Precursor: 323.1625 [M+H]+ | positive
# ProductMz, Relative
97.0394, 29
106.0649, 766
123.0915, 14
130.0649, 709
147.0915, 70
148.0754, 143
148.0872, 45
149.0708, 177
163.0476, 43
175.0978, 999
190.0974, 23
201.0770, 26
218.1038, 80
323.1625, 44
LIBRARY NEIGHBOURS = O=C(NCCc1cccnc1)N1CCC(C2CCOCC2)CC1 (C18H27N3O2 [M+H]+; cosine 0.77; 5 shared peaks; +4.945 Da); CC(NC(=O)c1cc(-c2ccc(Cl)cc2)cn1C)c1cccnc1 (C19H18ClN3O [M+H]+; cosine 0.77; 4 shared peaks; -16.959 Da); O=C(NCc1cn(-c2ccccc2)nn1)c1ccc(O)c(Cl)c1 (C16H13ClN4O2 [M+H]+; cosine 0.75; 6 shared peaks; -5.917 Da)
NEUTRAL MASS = 322.1542
FORMULA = C17H18N6O
PRECURSOR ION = C17H19N6O+
SMILES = O=C(NCCc1ccncc1)NCc1cn(-c2ccccc2)nn1
INSTRUMENT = Orbitrap ID-X
COLLISION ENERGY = 20% (normalized)
